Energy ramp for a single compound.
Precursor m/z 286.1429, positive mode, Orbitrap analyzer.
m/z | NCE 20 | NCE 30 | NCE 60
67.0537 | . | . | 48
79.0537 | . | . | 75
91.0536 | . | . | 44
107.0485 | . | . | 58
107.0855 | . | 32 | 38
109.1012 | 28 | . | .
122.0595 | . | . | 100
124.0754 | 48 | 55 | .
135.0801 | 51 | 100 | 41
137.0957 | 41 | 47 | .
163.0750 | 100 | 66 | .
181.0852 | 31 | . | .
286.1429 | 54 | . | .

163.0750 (C10H11O2+) is most intense at low collision energy but is overtaken by 122.0595 (C7H8NO+) at high collision energy.
Question: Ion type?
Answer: [M+H-H2O]+
Question: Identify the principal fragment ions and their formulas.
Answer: 181.0852 C10H13O3+; 163.0750 C10H11O2+; 137.0957 C9H13O+; 135.0801 C9H11O+; 124.0754 C7H10NO+; 122.0595 C7H8NO+; 109.1012 C8H13+; 107.0855 C8H11+
Question: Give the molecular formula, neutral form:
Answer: C17H21NO4
Question: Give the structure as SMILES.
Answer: COc1ccc(NC(=O)C2CC(=O)OC23CCCCC3)cc1
